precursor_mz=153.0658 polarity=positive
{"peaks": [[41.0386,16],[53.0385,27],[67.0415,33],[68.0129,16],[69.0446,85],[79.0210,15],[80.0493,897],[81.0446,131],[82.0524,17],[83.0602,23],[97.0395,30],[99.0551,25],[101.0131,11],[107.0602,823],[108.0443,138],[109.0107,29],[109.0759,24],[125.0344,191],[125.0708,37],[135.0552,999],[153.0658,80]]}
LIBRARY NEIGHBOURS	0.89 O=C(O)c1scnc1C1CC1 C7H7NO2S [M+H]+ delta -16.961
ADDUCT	[M+H]+
FORMULA	C7H8N2O2
SMILES	O=C(O)c1cn[nH]c1C1CC1
INSTRUMENT	Orbitrap ID-X
COLLISION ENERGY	NCE 30%
